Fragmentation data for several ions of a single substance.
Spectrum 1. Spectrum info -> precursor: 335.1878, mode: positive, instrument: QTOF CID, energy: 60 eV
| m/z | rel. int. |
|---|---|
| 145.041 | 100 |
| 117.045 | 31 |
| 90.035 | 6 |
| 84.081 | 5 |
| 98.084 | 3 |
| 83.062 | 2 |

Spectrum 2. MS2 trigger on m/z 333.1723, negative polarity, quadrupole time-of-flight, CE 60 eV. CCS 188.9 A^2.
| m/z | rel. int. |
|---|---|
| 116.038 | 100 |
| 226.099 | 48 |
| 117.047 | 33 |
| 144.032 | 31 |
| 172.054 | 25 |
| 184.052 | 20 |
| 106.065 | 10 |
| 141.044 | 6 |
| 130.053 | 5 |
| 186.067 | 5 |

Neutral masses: 334.1805 from 335.1878 as [M+H]+, 334.1796 from 333.1723 as [M-H]-.
Formula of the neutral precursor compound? C20H22N4O. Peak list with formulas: from the [M+H]+ precursor, 145.041 C8H5N2O+; 117.045 C7H5N2+; 90.035 C6H4N+; 84.081 C5H10N+. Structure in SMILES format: CN(c1ccccc1)C1CCN(C(=O)c2c[nH]c3cccnc23)CC1.
